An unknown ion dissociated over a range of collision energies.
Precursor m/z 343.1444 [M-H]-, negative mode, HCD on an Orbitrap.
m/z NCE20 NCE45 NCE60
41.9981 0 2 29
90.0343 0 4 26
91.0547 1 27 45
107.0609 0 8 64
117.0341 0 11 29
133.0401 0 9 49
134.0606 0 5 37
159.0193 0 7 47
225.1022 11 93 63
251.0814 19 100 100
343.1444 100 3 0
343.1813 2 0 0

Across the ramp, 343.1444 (C22H19N2O2-) is the base peak at the low end and 251.0814 (C15H11N2O2-) at the high end.
{"fragments": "251.0814 C15H11N2O2-; 225.1022 C14H13N2O-; 159.0193 C8H3N2O2-; 134.0606 C8H8NO-; 133.0401 C7H5N2O-; 117.0341 C8H5O-; 107.0609 C6H7N2-; 91.0547 C7H7-", "formula": "C22H20N2O2", "smiles": "Cc1ccc(NC(=O)c2cccc(NC(=O)Cc3ccccc3)c2)cc1"}
